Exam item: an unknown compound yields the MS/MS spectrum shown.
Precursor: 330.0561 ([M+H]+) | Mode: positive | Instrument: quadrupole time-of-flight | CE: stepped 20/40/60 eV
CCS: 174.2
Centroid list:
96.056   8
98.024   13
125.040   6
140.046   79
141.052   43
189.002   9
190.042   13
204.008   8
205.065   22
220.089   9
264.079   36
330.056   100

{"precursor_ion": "C12H13FN3O5S+", "formula": "C12H12FN3O5S", "rdbe": "8", "groups": "carboxylic acid, methoxy, sulfonamide, benzene ring, pyrazole, aryl fluoride", "smiles": "COc1ccc(S(=O)(=O)Nc2cc(C(=O)O)n(C)n2)cc1F", "name": "3-(3-fluoro-4-methoxybenzenesulfonamido)-1-methyl-1H-pyrazole-5-carboxylic acid"}
